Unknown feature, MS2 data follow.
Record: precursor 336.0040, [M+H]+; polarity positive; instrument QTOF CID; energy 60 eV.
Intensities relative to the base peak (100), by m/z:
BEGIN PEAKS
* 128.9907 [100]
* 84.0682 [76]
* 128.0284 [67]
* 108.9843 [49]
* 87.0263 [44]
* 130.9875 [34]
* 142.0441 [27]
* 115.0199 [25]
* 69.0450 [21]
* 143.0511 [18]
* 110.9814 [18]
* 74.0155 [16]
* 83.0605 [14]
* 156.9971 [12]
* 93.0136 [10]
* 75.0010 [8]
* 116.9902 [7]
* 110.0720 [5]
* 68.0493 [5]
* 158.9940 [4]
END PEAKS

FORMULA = C11H11ClFN3O2S2
SMILES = CC(C)c1nnc(NS(=O)(=O)c2cc(F)ccc2Cl)s1
